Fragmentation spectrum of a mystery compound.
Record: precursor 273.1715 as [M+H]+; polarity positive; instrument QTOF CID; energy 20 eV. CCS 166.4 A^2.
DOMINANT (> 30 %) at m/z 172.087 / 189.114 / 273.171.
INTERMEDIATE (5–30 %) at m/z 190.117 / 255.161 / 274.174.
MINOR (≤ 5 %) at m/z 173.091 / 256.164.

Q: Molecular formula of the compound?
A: C15H20N4O
Q: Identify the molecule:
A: 3-methyl-N-[2-(3-phenyl-1H-1,2,4-triazol-5-yl)ethyl]butanamide
Q: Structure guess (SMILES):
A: CC(C)CC(=O)NCCc1nc(-c2ccccc2)n[nH]1
